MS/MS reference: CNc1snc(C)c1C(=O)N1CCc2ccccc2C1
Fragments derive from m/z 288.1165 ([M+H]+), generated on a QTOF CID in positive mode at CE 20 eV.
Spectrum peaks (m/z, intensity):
strong (>30%): 134.0970 155.0281 288.1172
weak (<5%): 157.0240
